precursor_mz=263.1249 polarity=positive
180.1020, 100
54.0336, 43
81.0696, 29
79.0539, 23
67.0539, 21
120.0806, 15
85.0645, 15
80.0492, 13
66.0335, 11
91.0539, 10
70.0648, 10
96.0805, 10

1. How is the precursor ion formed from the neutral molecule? [M+H]+
2. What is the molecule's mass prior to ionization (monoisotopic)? 262.1178
3. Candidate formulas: C11H14N6O2 (-0.8 ppm), C8H18ClF3N4 (+1.6 ppm), C16H16F2O (+2.7 ppm), C6H17F3N6S (-4.3 ppm), C10H18N2O6 (+4.3 ppm); 8 CHNOPSFCl formulas within 5 ppm
4. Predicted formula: C11H14N6O2
5. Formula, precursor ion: C11H15N6O2+
6. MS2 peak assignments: 81.0696 C6H9+; 79.0539 C6H7+; 54.0336 C3H4N+
7. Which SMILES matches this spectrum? O=C(O)CC1CCCN(c2ccc3nnnn3n2)C1
8. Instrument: Orbitrap ID-X
9. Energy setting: NCE 60
